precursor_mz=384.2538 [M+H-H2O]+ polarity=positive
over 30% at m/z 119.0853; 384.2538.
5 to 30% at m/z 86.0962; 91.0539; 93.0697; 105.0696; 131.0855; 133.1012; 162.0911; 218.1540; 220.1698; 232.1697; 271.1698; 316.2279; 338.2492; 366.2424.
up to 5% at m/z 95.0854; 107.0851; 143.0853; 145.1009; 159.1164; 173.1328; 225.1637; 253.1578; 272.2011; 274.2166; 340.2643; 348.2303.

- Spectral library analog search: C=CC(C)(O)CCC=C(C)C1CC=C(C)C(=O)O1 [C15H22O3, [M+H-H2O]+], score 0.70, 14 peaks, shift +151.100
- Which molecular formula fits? C24H35NO4
- Main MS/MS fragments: 366.2424 C24H32NO2+; 338.2492 C23H32NO+; 316.2279 C20H30NO2+; 271.1698 C18H23O2+; 86.0962 C5H12N+
- Compound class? Organoheterocyclic compounds > Isoindoles and derivatives > Isoindolines
- Annotated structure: CC1=CC2C=C(C)C(C)C3C(CC(C)C)NC(=O)C23OC(=O)C=CCC(O)CC1
- Instrument: Orbitrap ID-X
- Which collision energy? merged NCE 20/30/60
